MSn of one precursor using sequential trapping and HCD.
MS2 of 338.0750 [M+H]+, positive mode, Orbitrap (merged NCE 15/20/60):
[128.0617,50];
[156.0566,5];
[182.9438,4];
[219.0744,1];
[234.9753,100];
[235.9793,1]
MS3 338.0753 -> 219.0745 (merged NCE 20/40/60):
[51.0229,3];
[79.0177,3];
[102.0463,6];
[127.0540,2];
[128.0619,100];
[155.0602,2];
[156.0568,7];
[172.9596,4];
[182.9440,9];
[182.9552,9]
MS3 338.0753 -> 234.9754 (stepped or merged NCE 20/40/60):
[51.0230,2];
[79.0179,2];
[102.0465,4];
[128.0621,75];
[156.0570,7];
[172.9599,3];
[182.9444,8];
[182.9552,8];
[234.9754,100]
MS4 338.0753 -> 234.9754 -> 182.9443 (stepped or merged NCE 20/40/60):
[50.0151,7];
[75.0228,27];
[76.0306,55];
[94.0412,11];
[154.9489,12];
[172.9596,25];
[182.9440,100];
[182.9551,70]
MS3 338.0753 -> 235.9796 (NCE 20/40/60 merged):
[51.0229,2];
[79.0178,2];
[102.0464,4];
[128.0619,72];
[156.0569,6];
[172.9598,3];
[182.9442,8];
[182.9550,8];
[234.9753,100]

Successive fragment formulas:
C16H21BrNO2+ -(C5H13NO)-> C11H8BrO+ -(C4H4)-> C7H4BrO+
formula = C16H20BrNO2
smiles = CCOCCCNCc1ccc(-c2ccc(Br)cc2)o1
